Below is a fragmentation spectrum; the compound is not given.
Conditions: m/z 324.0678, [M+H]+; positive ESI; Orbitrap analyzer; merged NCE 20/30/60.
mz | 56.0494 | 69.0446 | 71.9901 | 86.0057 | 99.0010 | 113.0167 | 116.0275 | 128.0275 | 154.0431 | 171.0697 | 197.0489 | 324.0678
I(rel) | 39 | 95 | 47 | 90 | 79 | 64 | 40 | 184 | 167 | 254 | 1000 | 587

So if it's [M+H]+, the molecule itself is 324.0678 - 1.0073 = 323.0605 Da.
Accurate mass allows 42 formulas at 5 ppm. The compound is C13H14ClN5OS (-0.7 ppm, 9 rings plus double bonds).
The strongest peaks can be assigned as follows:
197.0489 C7H9N4OS+, loss of C6H6ClN
171.0697 C6H11N4S+, loss of C7H4ClNO
154.0431 C6H8N3S+, loss of C7H7ClN2O
128.0275 C4H6N3S+, loss of C9H9ClN2O
69.0446 C3H5N2+, loss of C10H10ClN3OS
Portions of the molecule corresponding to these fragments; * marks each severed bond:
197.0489 *C(=O)NC1CN(c2nnc(C)s2)C1
171.0697 *NC1CN(c2nnc(C)s2)C1
154.0431 *C1CN(c2nnc(C)s2)C1
69.0446 *NC1CN(*)C1
On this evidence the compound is 1-(3-Chlorophenyl)-3-[1-(5-methyl-1,3,4-thiadiazol-2-yl)azetidin-3-yl]urea (C13H14ClN5OS), SMILES Cc1nnc(N2CC(NC(=O)Nc3cccc(Cl)c3)C2)s1.
Positional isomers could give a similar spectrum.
